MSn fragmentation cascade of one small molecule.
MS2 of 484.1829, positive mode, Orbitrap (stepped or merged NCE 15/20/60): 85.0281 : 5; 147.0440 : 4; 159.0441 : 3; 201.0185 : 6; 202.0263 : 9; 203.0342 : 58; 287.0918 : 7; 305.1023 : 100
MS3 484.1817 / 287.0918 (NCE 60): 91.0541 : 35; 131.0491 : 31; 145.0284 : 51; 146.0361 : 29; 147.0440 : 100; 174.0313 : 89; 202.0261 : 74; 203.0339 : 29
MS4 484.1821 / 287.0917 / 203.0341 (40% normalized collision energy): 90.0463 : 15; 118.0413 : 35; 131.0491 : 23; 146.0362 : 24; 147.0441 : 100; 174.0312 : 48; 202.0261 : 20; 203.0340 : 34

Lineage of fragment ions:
C22H30NO11+, minus C6H15NO6 gives C16H15O5+, minus C5H8O gives C11H7O4+
{"adduct": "[M+NH4]+", "formula": "C22H26O11", "smiles": "CC(C)(OC1OC(CO)C(O)C(O)C1O)C(O)COc1c2ccoc2cc2oc(=O)ccc12", "reported_from": "Prangos pabularia"}
